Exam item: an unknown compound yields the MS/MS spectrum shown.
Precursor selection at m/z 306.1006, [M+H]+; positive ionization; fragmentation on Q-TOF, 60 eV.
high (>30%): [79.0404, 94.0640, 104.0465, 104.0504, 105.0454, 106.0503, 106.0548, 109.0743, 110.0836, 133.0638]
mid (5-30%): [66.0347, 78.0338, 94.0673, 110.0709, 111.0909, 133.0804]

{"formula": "C13H15N5O2S", "rdbe": "9", "name": "N-(1H-indazol-4-yl)-1,3,5-trimethyl-1H-pyrazole-4-sulfonamide", "smiles": "Cc1nn(C)c(C)c1S(=O)(=O)Nc1cccc2[nH]ncc12"}
